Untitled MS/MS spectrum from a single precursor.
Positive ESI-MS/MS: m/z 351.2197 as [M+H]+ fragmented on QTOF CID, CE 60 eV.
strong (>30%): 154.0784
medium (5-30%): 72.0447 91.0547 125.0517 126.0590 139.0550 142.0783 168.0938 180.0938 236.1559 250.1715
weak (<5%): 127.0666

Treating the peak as [M+H]+ leaves a neutral of 351.2197 - 1.0073 = 350.2124 Da.
For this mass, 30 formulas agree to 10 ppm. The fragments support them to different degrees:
C19H31N2O2P +0.3 ppm, 95%
C18H27FN4O2 +1.8 ppm, 95%
C11H24F2N10O +6.2 ppm, 92%
C14H23FN10 +9.4 ppm, 96%
C23H27FN2 -9.7 ppm, 96%
Candidates C18H27FN4O2 and C14H23FN10 share identical fragment coverage; final call C18H27FN4O2 (+1.8 ppm, RDBE 7).
Assigned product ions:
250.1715 C14H21FN3+, loss of C4H7NO2
236.1559 C13H19FN3+, loss of C5H9NO2
168.0938 C8H11FN3+, loss of C10H17NO2
154.0784 C7H9FN3+, loss of C11H19NO2
142.0783 C6H9FN3+, loss of C12H19NO2
126.0590 C6H7FN2+, loss of C12H21N2O2
125.0517 C6H6FN2+, loss of C12H22N2O2
91.0547 C7H7+, loss of C11H21FN4O2
72.0447 C3H6NO+, loss of C15H22FN3O
Solution: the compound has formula C18H27FN4O2 and SMILES CCc1ncnc(N2CCC(C3CCC(C(=O)N(C)C)O3)CC2)c1F.
